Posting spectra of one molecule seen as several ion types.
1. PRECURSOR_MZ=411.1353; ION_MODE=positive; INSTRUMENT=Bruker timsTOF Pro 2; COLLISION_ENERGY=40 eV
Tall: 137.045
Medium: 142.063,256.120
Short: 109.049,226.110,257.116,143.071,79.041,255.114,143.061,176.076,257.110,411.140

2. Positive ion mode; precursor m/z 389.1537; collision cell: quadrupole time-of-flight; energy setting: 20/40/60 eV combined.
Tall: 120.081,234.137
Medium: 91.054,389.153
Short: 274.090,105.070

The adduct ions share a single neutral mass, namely 388.1461 from 411.1353 as [M+Na]+; 388.1464 from 389.1537 as [M+H]+.
{"formula": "C20H24N2O4S", "fragments": "from the [M+Na]+ precursor, 142.063 C8H9NNa+; 137.045 C5H8NNaO2+", "smiles": "Cc1ccc(S(=O)(=O)N(CC(=O)N2CCOCC2)c2ccccc2C)cc1", "name": "4-methyl-N-(2-methylphenyl)-N-[2-(morpholin-4-yl)-2-oxoethyl]benzene-1-sulfonamide"}
